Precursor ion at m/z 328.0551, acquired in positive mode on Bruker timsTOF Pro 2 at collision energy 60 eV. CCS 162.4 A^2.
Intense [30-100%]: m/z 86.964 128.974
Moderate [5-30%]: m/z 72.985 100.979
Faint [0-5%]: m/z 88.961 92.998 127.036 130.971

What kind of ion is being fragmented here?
[M+H]+
Top-ranked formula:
C15H12ClF2NO3
In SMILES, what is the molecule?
O=C(c1ccoc1Cl)N1CC(O)CC1c1cc(F)ccc1F
